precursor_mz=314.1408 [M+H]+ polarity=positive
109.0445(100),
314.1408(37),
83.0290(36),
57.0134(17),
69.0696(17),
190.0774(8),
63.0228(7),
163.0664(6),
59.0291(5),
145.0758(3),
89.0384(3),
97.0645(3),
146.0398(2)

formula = C16H16FN5O
fragments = 109.0445 C7H6F+; 69.0696 C5H9+
name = 5-CYCLOPENTYL-3-{1-[(3-FLUOROPHENYL)METHYL]-1H-1,2,3-TRIAZOL-4-YL}-1,2,4-OXADIAZOLE
smiles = c1c(-c2noc(C3CCCC3)n2)nnn1Cc1cccc(F)c1
instrument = Orbitrap ID-X, MSn scans merged into one pseudo-MS2
collision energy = NCE 20/30/40/60 merged
